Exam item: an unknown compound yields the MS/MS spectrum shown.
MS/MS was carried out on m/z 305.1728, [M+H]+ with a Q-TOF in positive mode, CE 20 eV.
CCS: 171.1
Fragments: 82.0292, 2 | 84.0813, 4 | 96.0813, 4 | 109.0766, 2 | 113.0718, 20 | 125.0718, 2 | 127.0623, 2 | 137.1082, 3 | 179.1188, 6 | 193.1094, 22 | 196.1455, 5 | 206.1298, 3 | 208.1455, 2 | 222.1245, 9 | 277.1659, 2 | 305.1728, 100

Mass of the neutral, [M+H]+ basis: 305.1728 - 1.0073 = 304.1655 Da
The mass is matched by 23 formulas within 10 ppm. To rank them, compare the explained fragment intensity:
C14H20N6O2 +2.5 ppm, 100%
C9H21ClN10 +5.3 ppm, 100%
C9H18F2N10 -9.4 ppm, 88%
C13H24N2O6 +6.9 ppm, 80%
Fragment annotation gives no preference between C14H20N6O2 and C9H21ClN10; C14H20N6O2 is the formula (+2.5 ppm, RDBE 8).
Subformula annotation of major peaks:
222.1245 C11H16N3O2+, loss of C3H5N3
196.1455 C10H18N3O+, loss of C4H3N3O
193.1094 C9H13N4O+, loss of C5H8N2O
179.1188 C10H15N2O+, loss of C4H6N4O
113.0718 C5H9N2O+, loss of C9H12N4O
Identified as CCn1cc(OC2CCCC2NC(=O)c2cnnn2C)cn1 (molecular formula C14H20N6O2).
